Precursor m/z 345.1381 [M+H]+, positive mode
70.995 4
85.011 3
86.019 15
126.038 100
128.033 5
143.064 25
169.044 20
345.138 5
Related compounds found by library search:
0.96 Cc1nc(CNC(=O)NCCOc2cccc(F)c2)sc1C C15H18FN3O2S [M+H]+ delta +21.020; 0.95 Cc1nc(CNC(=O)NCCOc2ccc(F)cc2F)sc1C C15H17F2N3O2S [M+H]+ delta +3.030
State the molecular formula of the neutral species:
C17H20N4O2S
Key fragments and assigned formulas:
169.044 C7H9N2OS+; 143.064 C6H11N2S+; 126.038 C6H8NS+
Canonical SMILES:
c1(CNC(=O)NCCOc2ccc(CC#N)cc2)nc(C)c(C)s1
Instrument:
Bruker timsTOF Pro 2
Collision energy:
20/40/60 eV combined
Collision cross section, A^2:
173.7
